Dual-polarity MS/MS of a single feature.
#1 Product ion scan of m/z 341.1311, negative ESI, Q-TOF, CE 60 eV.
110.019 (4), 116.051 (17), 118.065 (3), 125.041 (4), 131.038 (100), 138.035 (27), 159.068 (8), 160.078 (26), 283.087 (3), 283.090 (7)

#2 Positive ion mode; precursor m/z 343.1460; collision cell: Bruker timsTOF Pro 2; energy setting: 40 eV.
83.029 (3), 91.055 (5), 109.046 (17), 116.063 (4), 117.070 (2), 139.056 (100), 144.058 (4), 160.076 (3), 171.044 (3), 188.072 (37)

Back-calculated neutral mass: 342.1384 from 341.1311 as [M-H]-; 342.1387 from 343.1460 as [M+H]+.
Which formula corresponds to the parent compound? C19H19FN2O3. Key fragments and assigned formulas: from the [M-H]- precursor, 283.090 C16H12FN2O2-; 159.068 C10H9NO-; 131.038 C8H5NO-; 116.051 C8H6N-; 110.019 C6H3FO-. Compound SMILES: COc1cc(F)cc(CNC(=O)c2ccc3c(c2)CCCC(=O)N3)c1.
